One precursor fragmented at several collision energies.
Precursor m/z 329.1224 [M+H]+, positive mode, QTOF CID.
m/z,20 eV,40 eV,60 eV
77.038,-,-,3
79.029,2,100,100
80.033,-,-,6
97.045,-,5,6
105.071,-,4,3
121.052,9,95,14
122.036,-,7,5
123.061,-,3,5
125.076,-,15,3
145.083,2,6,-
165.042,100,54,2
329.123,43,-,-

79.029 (C4H3N2+) becomes the base peak at high energy, while 165.042 (C6H5N4O2+) holds that role at low energy.
Exercise: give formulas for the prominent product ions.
165.042 C6H5N4O2+; 125.076 C8H10F+; 79.029 C4H3N2+
Empirical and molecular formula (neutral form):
C14H15F3N4O2
What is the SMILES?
O=c1onc(-c2ncccn2)n1CC1CCC(C(F)(F)F)CC1
